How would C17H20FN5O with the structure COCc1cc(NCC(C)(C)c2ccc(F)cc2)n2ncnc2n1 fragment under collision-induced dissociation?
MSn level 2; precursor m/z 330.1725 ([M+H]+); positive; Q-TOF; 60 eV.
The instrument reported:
148.062 | 6 <C6H6N5+>
123.061 | 4 <C8H8F+>
121.051 | 5 <C5H5N4+>
109.045 | 100 <C7H6F+>
103.055 | 5 <C8H7+>
95.036 | 43
83.029 | 9
